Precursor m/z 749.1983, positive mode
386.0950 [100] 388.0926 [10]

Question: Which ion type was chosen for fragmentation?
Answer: [2M+Na]+
Question: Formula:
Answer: C20H17N3O2S
Question: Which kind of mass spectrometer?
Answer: Bruker timsTOF Pro 2
Question: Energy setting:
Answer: 40 eV
Question: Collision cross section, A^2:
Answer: 265.9
